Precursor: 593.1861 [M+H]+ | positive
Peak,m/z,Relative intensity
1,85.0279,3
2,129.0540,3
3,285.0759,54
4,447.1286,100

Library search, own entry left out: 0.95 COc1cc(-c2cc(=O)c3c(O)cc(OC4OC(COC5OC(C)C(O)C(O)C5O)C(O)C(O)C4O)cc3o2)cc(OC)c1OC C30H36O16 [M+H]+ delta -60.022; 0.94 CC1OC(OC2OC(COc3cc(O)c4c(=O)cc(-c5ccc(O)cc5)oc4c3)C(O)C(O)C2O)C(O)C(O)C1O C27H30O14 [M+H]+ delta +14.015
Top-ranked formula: C28H32O14
Can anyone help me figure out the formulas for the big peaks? 447.1286 C22H23O10+; 285.0759 C16H13O5+; 85.0279 C4H5O2+
Predicted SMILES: COc1ccc(-c2coc3cc(OC4OC(COC5OC(C)C(O)C(O)C5O)C(O)C(O)C4O)cc(O)c3c2=O)cc1
Instrument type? Orbitrap ID-X
Which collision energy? 15% (normalized)
